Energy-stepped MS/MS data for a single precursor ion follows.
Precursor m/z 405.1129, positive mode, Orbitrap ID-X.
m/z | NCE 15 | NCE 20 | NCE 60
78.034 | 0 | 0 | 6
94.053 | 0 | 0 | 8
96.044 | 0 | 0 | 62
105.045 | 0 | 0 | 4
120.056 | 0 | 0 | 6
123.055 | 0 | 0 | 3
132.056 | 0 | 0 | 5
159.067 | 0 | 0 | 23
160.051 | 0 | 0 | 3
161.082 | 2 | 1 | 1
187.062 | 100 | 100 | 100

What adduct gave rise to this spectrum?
[M+H]+
Can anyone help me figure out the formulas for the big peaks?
187.062 C9H7N4O+; 159.067 C8H7N4+
Proposed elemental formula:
C20H16N6O2S
Structure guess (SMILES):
Nc1c(C(=O)Nc2cccc(NC(=O)c3cccs3)c2)cnn1-c1ccccn1
